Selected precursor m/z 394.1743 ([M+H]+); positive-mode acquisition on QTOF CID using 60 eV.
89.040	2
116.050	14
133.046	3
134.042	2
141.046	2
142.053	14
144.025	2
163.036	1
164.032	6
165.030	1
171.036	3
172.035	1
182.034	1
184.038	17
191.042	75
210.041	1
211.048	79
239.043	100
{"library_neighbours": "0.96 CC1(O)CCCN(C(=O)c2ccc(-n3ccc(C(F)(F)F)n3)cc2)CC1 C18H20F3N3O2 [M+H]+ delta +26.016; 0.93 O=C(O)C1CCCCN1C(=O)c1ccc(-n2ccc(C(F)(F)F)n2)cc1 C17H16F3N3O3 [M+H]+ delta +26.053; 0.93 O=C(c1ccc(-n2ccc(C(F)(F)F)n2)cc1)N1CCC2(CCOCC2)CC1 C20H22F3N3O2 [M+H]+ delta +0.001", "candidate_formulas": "C20H22F3N3O2 (+1.6 ppm), C19H27ClF3NO2 (-3.1 ppm), C13H28FNO11 (+6.1 ppm); 99 CHNOPSFCl formulas within 10 ppm", "formula": "C20H22F3N3O2", "smiles": "O=C(c1ccc(-n2ccc(C(F)(F)F)n2)cc1)N1CCC(OC2CCC2)CC1"}
